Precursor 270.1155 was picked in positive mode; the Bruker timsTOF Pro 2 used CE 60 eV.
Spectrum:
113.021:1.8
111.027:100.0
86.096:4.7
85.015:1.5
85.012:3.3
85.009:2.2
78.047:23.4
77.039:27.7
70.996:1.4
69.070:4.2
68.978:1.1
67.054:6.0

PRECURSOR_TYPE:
[M+H]+
What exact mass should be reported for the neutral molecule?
269.1086
State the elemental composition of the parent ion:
C13H20NO3S+
What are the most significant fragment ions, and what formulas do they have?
111.027 C6H7S+; 86.096 C5H12N+; 85.012 C4H5S+; 78.047 C6H6+; 77.039 C6H5+; 69.070 C5H9+; 67.054 C5H7+
What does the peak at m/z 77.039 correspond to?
C6H5+
Loss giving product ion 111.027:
C7H13NO3
Key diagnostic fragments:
86.096 = leucine/isoleucine immonium
Chemical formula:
C13H19NO3S
Unsaturation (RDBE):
5
Annotated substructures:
carboxylic acid, amide, thiophene
Deduced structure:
CCC(C)C(NC(=O)Cc1ccc(C)s1)C(=O)O
